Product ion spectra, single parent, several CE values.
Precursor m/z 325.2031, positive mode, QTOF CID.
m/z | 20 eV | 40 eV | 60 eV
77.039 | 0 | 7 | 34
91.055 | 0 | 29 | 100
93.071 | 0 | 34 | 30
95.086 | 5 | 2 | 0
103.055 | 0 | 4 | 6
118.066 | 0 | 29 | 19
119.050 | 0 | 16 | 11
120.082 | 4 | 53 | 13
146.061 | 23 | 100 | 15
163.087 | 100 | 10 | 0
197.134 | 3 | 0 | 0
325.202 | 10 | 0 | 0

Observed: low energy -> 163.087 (C9H11N2O+) base peak; high energy -> 91.055 (C7H7+) base peak.
ADDUCT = [M+H]+
FRAGMENTS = 163.087 C9H11N2O+, 146.061 C9H8NO+, 120.082 C8H10N+, 119.050 C8H7O+, 118.066 C8H8N+, 93.071 C7H9+, 91.055 C7H7+, 77.039 C6H5+
FORMULA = C19H24N4O
SMILES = O=C(NCc1ccc(Cn2cccn2)cc1)NC(C1CC1)C1CC1
NAME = 3-(dicyclopropylmethyl)-1-({4-[(1H-pyrazol-1-yl)methyl]phenyl}methyl)urea
